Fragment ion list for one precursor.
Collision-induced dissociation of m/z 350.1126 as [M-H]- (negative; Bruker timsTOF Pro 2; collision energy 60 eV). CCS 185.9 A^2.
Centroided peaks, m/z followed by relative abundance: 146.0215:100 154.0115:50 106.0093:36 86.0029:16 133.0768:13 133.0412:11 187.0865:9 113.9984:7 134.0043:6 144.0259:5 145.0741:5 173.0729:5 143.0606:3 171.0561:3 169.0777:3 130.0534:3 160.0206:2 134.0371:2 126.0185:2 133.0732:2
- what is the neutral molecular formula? C17H16F3N3O2
- Functional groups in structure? amide, aniline nitrogen, benzene ring, aryl fluoride
- Structure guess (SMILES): CC(=O)Nc1cccc(NC(C)C(=O)Nc2ccc(F)c(F)c2F)c1
- Name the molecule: 2-[(3-acetamidophenyl)amino]-N-(2,3,4-trifluorophenyl)propanamide
